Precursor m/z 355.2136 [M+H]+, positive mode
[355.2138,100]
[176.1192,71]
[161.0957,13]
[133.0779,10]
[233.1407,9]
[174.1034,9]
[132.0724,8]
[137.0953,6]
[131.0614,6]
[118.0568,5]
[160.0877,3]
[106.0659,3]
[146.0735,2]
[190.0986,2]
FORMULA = C20H26N4O2
FRAGMENTS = 233.1407 C12H17N4O+; 176.1192 C10H14N3+; 133.0779 C8H9N2+
SMILES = C1CCN(C(=O)COc2cc(C)ccc2C)C1c1ccc(N(C)C)nn1
INSTRUMENT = Bruker timsTOF Pro 2
COLLISION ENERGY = 20/40/60 eV combined
CCS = 183.2
